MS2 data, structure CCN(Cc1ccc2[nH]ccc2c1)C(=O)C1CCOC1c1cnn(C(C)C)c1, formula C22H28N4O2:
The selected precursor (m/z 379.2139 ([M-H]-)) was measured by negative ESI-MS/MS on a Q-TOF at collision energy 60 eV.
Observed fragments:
m/z 91.0296 (4) | m/z 105.0448 (3) | m/z 106.0565 (4) | m/z 107.0620 (40) | m/z 108.0815 (41) | m/z 109.0779 (8) | m/z 112.0777 (71) | m/z 119.0614 (8)
m/z 120.0806 (6) | m/z 123.0928 (6) | m/z 133.0404 (22) | m/z 149.1084 (100) | m/z 151.0878 (4) | m/z 161.1051 (5) | m/z 161.1097 (22) | m/z 179.1175 (13)
